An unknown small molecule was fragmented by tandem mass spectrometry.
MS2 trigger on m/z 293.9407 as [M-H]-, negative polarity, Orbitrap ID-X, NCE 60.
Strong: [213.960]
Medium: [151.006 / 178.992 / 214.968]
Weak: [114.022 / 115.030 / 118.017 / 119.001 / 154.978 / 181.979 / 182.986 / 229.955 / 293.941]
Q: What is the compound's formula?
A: C7H6ClN3O4S2
Q: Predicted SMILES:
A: NS(=O)(=O)c1cc2c(cc1Cl)NC=NS2(=O)=O
Q: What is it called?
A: chlorothiazide
